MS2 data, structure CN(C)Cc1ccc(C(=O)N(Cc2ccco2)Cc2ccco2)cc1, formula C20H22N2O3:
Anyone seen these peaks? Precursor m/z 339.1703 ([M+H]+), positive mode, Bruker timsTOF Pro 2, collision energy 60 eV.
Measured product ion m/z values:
strong (>30%): 90.0473 157.0662 91.0549 81.0342 128.0631 122.0246 118.0422
medium (5-30%): 89.0394 127.0555 94.0296 184.0773
weak (<5%): 141.0714 115.0551 78.0346
